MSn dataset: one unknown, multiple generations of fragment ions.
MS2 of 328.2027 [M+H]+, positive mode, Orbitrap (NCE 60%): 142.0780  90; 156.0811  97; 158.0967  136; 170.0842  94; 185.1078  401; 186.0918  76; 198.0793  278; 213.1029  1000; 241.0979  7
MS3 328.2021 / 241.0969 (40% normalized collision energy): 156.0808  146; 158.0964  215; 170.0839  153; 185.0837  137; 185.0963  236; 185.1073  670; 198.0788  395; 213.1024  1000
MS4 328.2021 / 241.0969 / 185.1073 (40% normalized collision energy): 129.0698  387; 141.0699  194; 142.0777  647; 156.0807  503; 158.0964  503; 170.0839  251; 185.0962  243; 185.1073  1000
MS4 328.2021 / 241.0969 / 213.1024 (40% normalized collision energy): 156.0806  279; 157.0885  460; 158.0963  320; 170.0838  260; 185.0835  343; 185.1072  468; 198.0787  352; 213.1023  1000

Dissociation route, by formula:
C19H26N3O2+, minus C5H13N gives C14H13N2O2+, minus C2O2 gives C12H13N2+
C19H26N3O2+, minus C5H13N gives C14H13N2O2+, minus CO gives C13H13N2O+
- Write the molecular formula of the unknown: C19H25N3O2
- Annotation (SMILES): Cc1ccc(-c2ccc(=O)n(CC(=O)NCCC(C)C)n2)cc1C
